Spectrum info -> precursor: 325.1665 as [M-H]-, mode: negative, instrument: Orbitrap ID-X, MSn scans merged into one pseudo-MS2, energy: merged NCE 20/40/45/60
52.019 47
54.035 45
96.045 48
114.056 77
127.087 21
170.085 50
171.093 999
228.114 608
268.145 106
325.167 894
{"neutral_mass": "326.1743", "formula": "C18H22N4O2", "rdbe": "10", "name": "1,6-dimethyl-4-[5-methyl-2-(3-methylphenyl)-1H-imidazole-4-carbonyl]piperazin-2-one", "smiles": "Cc1cccc(-c2nc(C(=O)N3CC(=O)N(C)C(C)C3)c(C)[nH]2)c1"}
